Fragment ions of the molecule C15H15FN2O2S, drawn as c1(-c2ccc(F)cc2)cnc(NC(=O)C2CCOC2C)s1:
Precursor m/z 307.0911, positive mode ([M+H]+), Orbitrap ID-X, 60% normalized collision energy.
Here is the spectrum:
w (up to 5%):
149.051	152.009	166.012	168.028
m (5 to 30%):
41.039	67.054	85.969	135.048	193.023	195.039	221.055
s (over 30%):
69.033	109.045	134.040	153.017	221.018
